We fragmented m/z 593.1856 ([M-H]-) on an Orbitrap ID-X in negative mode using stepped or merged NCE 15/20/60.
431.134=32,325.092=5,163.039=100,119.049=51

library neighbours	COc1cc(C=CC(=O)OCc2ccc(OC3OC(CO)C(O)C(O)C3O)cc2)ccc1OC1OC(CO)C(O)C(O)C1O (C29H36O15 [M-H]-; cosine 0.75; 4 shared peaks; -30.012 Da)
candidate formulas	C26H24F6N8O2 (+0.4 ppm), C28H34O14 (-3.3 ppm), C21H40ClN2O13P (-4.7 ppm); 393 CHNOPSFCl formulas within 5 ppm
formula	C28H34O14
fragments	431.134 C22H23O9-; 325.092 C15H17O8-; 163.039 C9H7O3-; 119.049 C8H7O-
diagnostic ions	163.039 = coumarate
smiles	O=C(C=Cc1ccc(OC2OC(CO)C(O)C(O)C2O)cc1)OCc1ccc(OC2OC(CO)C(O)C(O)C2O)cc1
name	Shancigusin I
